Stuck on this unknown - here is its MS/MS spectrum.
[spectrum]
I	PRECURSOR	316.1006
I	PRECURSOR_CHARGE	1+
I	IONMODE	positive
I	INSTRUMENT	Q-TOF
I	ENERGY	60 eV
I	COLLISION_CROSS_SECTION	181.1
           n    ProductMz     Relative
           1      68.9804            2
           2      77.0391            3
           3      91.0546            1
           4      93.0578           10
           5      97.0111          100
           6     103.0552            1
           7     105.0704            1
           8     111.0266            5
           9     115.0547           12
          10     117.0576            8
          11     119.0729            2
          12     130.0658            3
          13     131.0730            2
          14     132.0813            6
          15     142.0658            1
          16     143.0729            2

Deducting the [M+H]+ adduct from the precursor gives 316.1006 - 1.0073 = 315.0933 Da.
Mass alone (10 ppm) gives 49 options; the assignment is C17H17NO3S, error +1.3 ppm, RDBE 10.
Taking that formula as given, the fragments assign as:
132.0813 C9H10N+, loss of C8H8O3S
117.0576 C8H7N+, loss of C9H11O3S
115.0547 C9H7+, loss of C8H11NO3S
97.0111 C5H5S+, loss of C12H13NO3
93.0578 C6H7N+, loss of C11H11O3S
Likely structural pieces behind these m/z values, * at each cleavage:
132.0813 *Nc1ccc(C2CC2*)cc1
115.0547 *c1ccc(C2CC2*)cc1
97.0111 *Cc1cccs1
93.0578 *Nc1ccc(*)cc1
Best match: rac-(1R,2R)-2-{4-[3-(thiophen-2-yl)propanamido]phenyl}cyclopropane-1-carboxylic acid (C17H17NO3S), SMILES O=C(CCc1cccs1)Nc1ccc(C2CC2C(=O)O)cc1
